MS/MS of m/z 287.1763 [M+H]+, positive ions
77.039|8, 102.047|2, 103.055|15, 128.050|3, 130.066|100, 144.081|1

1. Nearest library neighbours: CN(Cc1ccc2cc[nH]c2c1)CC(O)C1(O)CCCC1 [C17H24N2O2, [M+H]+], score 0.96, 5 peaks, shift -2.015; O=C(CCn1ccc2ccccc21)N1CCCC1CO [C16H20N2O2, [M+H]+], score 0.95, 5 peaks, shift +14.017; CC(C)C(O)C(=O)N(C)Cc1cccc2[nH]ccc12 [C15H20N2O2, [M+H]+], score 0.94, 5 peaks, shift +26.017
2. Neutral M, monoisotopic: 286.1681
3. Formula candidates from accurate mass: C14H23FN2O3 (-0.9 ppm), C17H22N2O2 (+3.1 ppm), C10H19FN8O (+8.5 ppm); 17 CHNOPSFCl formulas within 10 ppm
4. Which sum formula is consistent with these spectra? C17H22N2O2
5. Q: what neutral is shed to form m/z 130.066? C8H15NO2
6. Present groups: amide; alcohol; benzene ring; indole
7. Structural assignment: CN(CC1CC(O)C1)C(=O)CCc1ccc2[nH]ccc2c1
8. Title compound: N-[(3-hydroxycyclobutyl)methyl]-3-(1H-indol-5-yl)-N-methylpropanamide
9. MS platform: Bruker timsTOF Pro 2
10. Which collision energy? 60 eV
11. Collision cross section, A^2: 168.2
